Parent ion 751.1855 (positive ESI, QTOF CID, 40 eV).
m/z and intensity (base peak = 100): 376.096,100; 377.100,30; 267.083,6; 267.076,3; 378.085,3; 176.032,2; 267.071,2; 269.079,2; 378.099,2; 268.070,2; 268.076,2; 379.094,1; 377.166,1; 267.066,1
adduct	[2M+H]+
neutral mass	375.0889
formula	C17H17N3O5S
groups	amide; lactam; sulfonamide; benzene ring
name	N-[3-(dimethylsulfamoyl)phenyl]-3-oxo-3,4-dihydro-2H-1,4-benzoxazine-7-carboxamide
smiles	CN(C)S(=O)(=O)c1cccc(NC(=O)c2ccc3c(c2)OCC(=O)N3)c1
